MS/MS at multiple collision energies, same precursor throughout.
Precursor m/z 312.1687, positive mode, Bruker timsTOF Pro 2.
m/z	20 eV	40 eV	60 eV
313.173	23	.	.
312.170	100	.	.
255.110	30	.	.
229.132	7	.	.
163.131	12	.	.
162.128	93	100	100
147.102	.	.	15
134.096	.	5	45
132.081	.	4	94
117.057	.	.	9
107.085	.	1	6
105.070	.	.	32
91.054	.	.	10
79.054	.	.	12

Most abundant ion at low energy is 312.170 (C16H23N3NaO2+); at high energy it is 162.128 (C11H16N+).
adduct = [M+Na]+
formula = C16H23N3O2
smiles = C=CCNC(=O)NC(=O)CN(CC)c1cc(C)ccc1C
name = 1-{2-[(2,5-dimethylphenyl)(ethyl)amino]acetyl}-3-(prop-2-en-1-yl)urea
